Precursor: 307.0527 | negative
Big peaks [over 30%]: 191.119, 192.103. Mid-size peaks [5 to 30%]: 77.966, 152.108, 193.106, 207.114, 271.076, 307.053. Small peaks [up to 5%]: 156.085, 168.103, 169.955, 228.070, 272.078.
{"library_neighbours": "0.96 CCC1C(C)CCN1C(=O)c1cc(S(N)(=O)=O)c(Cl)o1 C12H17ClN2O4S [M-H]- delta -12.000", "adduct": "[M-H]-", "neutral_mass": "308.0598", "formula": "C11H17ClN2O4S", "precursor_ion": "C11H16ClN2O4S-", "smiles": "CCCCN(CC)C(=O)c1cc(S(N)(=O)=O)c(Cl)o1", "instrument": "Bruker timsTOF Pro 2", "collision_energy": "20 eV", "ccs": "173.9"}
